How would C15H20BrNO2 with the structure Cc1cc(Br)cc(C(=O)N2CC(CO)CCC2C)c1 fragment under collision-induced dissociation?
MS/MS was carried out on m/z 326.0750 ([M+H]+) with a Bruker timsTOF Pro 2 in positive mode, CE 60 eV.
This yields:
• (89.039) 0.409 (C7H5+)
• (90.047) 1.000 (C7H6+)
• (168.965) 0.837 (C7H6Br+)
• (196.961) 0.169 (C8H6BrO+)
CCS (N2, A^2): 169.0
